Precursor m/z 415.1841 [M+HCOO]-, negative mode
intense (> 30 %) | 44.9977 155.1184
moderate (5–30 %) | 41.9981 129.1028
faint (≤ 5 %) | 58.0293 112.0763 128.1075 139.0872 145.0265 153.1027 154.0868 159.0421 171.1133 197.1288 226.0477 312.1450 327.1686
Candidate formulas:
C14H28F2N4O3S (+2.4 ppm), C19H25F3N2O2 (-2.5 ppm), C15H21F3N8 (+4.8 ppm); 33 CHNOPSFCl formulas within 5 ppm
Molecular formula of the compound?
C19H25F3N2O2
Any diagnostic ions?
41.9981 = cyanate
Structure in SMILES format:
C1(NC(=O)C(NC(C)=O)C(C)CC)CC(c2ccc(C(F)(F)F)cc2)C1
Instrument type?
Orbitrap ID-X
Energy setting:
60% (normalized)
